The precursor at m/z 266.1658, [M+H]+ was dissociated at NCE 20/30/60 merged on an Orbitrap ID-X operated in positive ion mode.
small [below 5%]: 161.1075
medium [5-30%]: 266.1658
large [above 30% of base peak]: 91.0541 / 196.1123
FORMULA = C17H19N3
CLASS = Benzene and substituted derivatives / Phenylmethylamines
GROUPS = aniline nitrogen, benzene ring
SMILES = c1ccc(CN(CC2=NCCN2)c2ccccc2)cc1
NAME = antazoline
